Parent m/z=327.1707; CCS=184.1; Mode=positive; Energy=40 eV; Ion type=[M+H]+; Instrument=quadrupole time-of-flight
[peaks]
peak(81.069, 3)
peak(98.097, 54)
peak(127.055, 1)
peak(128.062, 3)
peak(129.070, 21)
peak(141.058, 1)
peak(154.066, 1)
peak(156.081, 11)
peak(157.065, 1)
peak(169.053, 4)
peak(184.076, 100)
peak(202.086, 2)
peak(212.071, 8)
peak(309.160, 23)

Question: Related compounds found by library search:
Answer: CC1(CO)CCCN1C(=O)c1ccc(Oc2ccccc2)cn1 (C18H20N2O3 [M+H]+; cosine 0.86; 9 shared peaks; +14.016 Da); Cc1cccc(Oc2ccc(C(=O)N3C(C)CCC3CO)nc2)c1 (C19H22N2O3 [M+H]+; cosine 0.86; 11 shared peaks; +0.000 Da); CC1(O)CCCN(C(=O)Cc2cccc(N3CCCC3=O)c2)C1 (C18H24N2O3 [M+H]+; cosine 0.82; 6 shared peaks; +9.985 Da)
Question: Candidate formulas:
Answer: C11H24ClFN6O2 (+0.3 ppm), C19H22N2O3 (+1.2 ppm), C9H20F2N8O3 (+2.4 ppm), C17H19FN6 (-6.4 ppm), C14H20F2N6O (-9.9 ppm); 42 CHNOPSFCl formulas within 10 ppm
Question: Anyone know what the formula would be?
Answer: C19H22N2O3
Question: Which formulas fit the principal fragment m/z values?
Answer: 309.160 C19H21N2O2+; 184.076 C12H10NO+; 98.097 C6H12N+
Question: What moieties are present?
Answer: amide; alcohol; benzene ring; pyridine; piperidine
Question: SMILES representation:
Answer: c1ccc(C)cc1Oc1ccc(C(=O)N2CCCCC2CO)nc1
